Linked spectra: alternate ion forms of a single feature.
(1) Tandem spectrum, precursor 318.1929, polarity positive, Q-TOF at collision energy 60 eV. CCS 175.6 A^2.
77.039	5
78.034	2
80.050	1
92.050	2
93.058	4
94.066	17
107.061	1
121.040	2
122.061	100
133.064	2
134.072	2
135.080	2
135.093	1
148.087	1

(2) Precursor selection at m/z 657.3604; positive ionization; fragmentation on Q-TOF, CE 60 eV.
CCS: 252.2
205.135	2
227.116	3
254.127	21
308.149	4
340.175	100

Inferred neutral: 317.1856 from 318.1929 as [M+H]+, 317.1856 from 657.3604 as [2M+Na]+
- Assigned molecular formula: C16H23N5O2
- What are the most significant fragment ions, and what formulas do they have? from the [2M+Na]+ precursor, 340.175 C16H23N5NaO2+; 308.149 C15H19N5NaO+; 227.116 C12H16N2NaO+
- Write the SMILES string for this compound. COCc1n[nH]c(C2CCCCN2C(=O)c2ccc(C)n2C)n1
